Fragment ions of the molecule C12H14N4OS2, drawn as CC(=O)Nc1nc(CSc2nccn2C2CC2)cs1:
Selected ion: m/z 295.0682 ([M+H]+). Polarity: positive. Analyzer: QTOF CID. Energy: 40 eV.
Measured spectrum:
BEGIN PEAKS
- 113.0173 | 100,
- 155.0278 | 13,
- 141.0485 | 11,
- 86.0066 | 4,
- 70.9956 | 3,
- 100.0096 | 2,
- 96.0452 | 2
END PEAKS
